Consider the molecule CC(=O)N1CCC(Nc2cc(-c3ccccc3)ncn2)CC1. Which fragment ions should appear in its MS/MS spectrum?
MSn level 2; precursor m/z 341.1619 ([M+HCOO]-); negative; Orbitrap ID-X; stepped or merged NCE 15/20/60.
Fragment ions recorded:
44.998	69
169.077	2	C11H9N2-
170.072	31	C10H8N3-
196.088	5	C12H10N3-
253.145	26	C15H17N4-
295.155	100	C17H19N4O-
